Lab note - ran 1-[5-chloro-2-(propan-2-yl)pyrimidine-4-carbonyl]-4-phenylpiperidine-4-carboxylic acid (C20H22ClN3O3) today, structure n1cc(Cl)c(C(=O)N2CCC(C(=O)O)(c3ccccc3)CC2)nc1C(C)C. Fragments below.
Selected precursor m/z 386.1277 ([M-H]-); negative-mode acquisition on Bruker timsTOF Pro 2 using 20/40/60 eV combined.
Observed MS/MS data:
121.077 / 7
155.038 / 5
158.098 / 8
251.156 / 3
278.166 / 100
306.161 / 64
314.142 / 3
342.138 / 40
